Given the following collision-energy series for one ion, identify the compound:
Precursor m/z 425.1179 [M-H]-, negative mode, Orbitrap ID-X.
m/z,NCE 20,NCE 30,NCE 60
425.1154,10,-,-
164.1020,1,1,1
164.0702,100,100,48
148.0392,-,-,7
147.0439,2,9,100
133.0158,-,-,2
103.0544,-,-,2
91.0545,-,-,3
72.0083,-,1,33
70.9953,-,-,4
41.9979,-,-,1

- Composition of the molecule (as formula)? C22H22N2O5S
- Which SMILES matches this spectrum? COc1ccc(-c2nc(CC(=O)NC(Cc3ccccc3)C(=O)O)cs2)cc1OC
